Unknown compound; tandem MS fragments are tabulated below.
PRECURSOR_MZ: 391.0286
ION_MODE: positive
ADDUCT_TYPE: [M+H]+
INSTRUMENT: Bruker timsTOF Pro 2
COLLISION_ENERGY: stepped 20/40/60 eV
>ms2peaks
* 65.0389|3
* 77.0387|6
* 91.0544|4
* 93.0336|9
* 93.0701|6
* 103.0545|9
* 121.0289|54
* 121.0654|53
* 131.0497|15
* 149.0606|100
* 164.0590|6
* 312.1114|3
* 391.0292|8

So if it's [M+H]+, the molecule itself is 391.0286 - 1.0073 = 390.0213 Da.
Elemental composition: C17H15BrN2O4, -0.5 ppm, RDBE 11.
Proposed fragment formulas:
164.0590 C8H8N2O2+, loss of C9H8BrO2
149.0606 C9H9O2+, loss of C8H7BrN2O2
131.0497 C9H7O+, loss of C8H9BrN2O3
121.0654 C8H9O+, loss of C9H7BrN2O3
121.0289 C7H5O2+, loss of C10H11BrN2O2
103.0545 C8H7+, loss of C9H9BrN2O4
93.0701 C7H9+, loss of C10H7BrN2O4
93.0336 C6H5O+, loss of C11H11BrN2O3
77.0387 C6H5+, loss of C11H11BrN2O4; phenyl
Identified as CCOc1ccccc1C(=O)Nc1cc2c(cc1Br)NC(=O)CO2 (molecular formula C17H15BrN2O4).
Isomers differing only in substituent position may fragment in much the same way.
